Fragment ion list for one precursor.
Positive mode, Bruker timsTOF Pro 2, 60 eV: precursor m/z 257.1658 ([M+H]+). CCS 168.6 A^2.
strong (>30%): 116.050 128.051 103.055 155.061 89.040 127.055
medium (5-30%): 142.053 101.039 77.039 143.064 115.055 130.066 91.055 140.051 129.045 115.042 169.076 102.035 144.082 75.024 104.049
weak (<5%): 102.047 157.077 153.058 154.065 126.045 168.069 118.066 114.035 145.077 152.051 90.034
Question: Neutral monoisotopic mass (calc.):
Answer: 256.1576
Question: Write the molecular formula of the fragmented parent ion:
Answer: C16H21N2O+
Question: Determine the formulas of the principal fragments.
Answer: 155.061 C10H7N2+; 142.053 C9H6N2+; 128.051 C9H6N+; 127.055 C10H7+; 116.050 C8H6N+; 103.055 C8H7+; 101.039 C8H5+; 89.040 C7H5+
Question: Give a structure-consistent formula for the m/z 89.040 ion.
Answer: C7H5+
Question: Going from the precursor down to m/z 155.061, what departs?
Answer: C6H14O
Question: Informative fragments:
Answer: 91.055 = benzyl/tropylium, 77.039 = phenyl
Question: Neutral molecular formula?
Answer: C16H20N2O
Question: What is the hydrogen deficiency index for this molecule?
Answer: 8
Question: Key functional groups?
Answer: tertiary amine, nitrile, benzene ring, morpholine
Question: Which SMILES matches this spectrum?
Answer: N#Cc1cccc(C2CN(CCC3CC3)CCO2)c1
